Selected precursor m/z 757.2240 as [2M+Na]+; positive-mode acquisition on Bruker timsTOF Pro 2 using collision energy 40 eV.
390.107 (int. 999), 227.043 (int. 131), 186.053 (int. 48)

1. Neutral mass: 367.1168
2. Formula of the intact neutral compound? C19H17N3O5
3. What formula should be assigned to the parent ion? C38H34N6NaO10+
4. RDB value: 13
5. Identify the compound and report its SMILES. CCOc1ccc(-c2nonc2NC(=O)C2COc3ccccc3O2)cc1
